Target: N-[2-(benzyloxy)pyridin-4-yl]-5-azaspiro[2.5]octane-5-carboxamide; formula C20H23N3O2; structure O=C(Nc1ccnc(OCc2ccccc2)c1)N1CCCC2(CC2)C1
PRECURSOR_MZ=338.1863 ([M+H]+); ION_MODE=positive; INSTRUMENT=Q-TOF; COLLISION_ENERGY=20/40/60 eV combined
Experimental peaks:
major (30-100%): 91.0552 [C7H7+] / 227.0820 [C13H11N2O2+] / 338.1865 [C20H24N3O2+]
moderate (5-30%): 95.0864 [C7H11+] / 112.1129 [C7H14N+] / 138.0923 [C8H12NO+] / 149.0355 [C7H5N2O2+]
minor (0-5%): 93.0705 [C7H9+] / 96.0830 [C6H10N+] / 110.0974 [C7H12N+] / 121.0405 [C6H5N2O+] / 201.1025 [C12H13N2O+] / 202.0895
Ion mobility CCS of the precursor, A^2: 187.2
